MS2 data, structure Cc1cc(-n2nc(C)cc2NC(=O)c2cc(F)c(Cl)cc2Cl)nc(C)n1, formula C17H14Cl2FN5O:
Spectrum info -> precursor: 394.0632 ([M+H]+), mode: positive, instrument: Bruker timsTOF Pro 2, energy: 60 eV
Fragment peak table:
mass_to_charge 81.045 | int 7 | assignment C4H5N2+; mass_to_charge 82.053 | int 8 | assignment C4H6N2+; mass_to_charge 108.069 | int 11; mass_to_charge 121.077 | int 5; mass_to_charge 122.072 | int 26; mass_to_charge 135.092 | int 6; mass_to_charge 138.090 | int 6; mass_to_charge 160.088 | int 9; mass_to_charge 162.101 | int 25; mass_to_charge 162.952 | int 49 | assignment C6H2Cl2F+; mass_to_charge 163.099 | int 34; mass_to_charge 189.963 | int 7 | assignment C7H3Cl2FN+; mass_to_charge 190.947 | int 100 | assignment C7H2Cl2FO+; mass_to_charge 202.110 | int 6; mass_to_charge 270.000 | int 10 | assignment C11H7Cl2FN3+
Collision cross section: 192.1
